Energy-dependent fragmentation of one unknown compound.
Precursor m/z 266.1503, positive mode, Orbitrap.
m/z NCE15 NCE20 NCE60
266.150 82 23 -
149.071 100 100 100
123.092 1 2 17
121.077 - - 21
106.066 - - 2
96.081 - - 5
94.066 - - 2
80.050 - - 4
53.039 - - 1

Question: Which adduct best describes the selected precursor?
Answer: [M+H]+
Question: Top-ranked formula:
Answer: C13H19N3O3
Question: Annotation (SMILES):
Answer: Cc1ccc(NC(=O)NC2(CO)CCOC2)c(C)n1
